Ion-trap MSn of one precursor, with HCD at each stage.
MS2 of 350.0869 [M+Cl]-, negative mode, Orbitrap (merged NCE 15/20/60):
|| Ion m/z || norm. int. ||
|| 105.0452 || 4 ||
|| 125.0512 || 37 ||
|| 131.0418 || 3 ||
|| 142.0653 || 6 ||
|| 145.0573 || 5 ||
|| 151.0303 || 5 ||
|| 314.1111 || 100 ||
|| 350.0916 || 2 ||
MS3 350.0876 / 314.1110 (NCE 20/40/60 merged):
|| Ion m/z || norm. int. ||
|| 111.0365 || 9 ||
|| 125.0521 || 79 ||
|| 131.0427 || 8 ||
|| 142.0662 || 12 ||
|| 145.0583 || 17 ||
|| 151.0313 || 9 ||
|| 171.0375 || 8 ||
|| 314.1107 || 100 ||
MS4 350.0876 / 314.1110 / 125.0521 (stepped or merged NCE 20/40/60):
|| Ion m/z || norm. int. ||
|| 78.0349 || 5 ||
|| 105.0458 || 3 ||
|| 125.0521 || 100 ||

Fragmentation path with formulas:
C17H15ClF2N3O-, minus ClH gives C17H14F2N3O-, minus C11H8FNO gives C6H6FN2-
Question: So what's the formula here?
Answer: C17H15F2N3O
Question: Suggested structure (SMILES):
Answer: Cc1cc(C(F)F)nn1CC(=O)Nc1cccc2ccccc12
